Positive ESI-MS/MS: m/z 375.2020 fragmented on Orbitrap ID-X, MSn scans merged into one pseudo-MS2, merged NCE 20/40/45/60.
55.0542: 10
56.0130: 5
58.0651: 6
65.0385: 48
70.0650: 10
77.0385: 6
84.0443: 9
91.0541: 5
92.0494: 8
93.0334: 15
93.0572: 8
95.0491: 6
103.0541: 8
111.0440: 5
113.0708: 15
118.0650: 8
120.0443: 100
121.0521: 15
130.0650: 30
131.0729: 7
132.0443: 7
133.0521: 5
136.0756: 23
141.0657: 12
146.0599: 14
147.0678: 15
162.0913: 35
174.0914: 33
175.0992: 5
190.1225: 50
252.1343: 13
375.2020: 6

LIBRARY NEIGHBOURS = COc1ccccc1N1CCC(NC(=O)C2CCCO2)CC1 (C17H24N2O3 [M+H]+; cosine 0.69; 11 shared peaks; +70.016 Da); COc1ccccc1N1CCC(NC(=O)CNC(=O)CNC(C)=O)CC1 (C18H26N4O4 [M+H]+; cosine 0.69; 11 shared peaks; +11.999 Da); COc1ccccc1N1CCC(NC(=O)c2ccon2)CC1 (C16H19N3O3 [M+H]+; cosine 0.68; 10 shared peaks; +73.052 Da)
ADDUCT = [M+H]+
NEUTRAL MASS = 374.1954
CANDIDATE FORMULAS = C19H34O3S2 (-0.6 ppm), C13H27N8O3P (+0.9 ppm), C14H26F4N4O3 (+1.7 ppm), C19H26N4O4 (-1.8 ppm); 33 CHNOPSFCl formulas within 5 ppm
FORMULA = C19H26N4O4
FRAGMENTS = 190.1225 C12H16NO+; 174.0914 C11H12NO+; 162.0913 C10H12NO+; 136.0756 C8H10NO+; 130.0650 C9H8N+; 120.0443 C7H6NO+; 113.0708 C5H9N2O+; 65.0385 C5H5+
RDBE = 9
SMILES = COc1ccccc1N1CCC(NC(=O)CN2C(=O)NC(C)(C)C2=O)CC1
